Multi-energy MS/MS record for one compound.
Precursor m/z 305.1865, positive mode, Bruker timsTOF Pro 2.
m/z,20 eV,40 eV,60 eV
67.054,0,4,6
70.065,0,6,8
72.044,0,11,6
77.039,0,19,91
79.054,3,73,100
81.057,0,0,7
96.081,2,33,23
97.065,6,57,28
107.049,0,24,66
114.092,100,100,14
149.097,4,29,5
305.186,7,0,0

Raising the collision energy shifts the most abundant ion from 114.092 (C6H12NO+) to 79.054 (C6H7+).
1. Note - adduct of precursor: [M+H]+
2. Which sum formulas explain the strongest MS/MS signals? 149.097 C10H13O+; 114.092 C6H12NO+; 107.049 C7H7O+; 97.065 C6H9O+; 96.081 C6H10N+; 79.054 C6H7+; 77.039 C6H5+; 72.044 C3H6NO+
3. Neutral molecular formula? C17H24N2O3
4. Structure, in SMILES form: CCCOc1cccc(CNC(=O)NC2CC3CCC2O3)c1
